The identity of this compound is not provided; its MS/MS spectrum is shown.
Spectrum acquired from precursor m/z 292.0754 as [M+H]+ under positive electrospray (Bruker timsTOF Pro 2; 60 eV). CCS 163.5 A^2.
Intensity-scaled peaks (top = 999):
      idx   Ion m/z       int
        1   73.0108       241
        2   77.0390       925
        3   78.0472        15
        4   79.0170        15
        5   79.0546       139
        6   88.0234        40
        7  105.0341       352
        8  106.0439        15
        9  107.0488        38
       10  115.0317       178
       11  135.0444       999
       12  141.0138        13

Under [M+H]+, neutral M equals 292.0754 - 1.0073 = 291.0681 Da.
formula_candidates=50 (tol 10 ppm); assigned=C13H13N3O3S; error=+1.2 ppm; rdbe=9
Breaking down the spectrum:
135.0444 C8H7O2+, loss of C5H7N3OS; methylenedioxybenzyl or methoxybenzoyl
115.0317 C4H7N2S+, loss of C9H7NO3
105.0341 C7H5O+, loss of C6H9N3O2S
79.0546 C6H7+, loss of C7H7N3O3S
77.0390 C6H5+, loss of C7H9N3O3S; phenyl
Record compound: 1-[(1,3-dioxaindan-5-yl)methyl]-3-(5-methyl-1,3-thiazol-2-yl)urea [C13H13N3O3S] Cc1cnc(NC(=O)NCc2ccc3c(c2)OCO3)s1
